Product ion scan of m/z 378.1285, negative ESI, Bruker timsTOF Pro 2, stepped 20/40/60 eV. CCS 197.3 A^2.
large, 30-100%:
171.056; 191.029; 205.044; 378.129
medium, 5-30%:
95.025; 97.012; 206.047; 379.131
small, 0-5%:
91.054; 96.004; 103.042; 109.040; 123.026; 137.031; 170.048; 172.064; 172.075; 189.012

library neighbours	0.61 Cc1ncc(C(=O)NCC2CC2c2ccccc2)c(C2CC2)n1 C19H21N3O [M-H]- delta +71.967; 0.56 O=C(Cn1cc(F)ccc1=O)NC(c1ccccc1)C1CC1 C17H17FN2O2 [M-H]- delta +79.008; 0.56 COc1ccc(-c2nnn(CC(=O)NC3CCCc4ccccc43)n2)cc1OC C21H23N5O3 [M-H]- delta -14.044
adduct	[M-H]-
formula	C21H21N3O2S
precursor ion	C21H20N3O2S-
groups	amide, benzene ring, thiophene, pyrimidine
smiles	c1ccc2c(c1)CCCC2NC(=O)COc1ncnc2sc3c(c12)CCC3
